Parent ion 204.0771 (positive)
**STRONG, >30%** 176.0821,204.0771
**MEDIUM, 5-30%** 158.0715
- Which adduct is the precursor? [M+H]+
- Enter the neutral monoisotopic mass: 203.0695
- Which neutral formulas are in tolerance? C10H9N3O2 (+1.7 ppm), C5H12F3N3S (-2.9 ppm), C7H10FN3O3 (-3.9 ppm); 4 CHNOPSFCl formulas within 5 ppm
- Formula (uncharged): C10H9N3O2
- State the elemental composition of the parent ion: C10H10N3O2+
- Structural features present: carboxylic acid; pyridine; pyrazole
- Connectivity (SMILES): c1(-c2cnn(C)c2)ccc(C(=O)O)nc1
- Instrument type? Orbitrap ID-X
- CE: 20% (normalized)
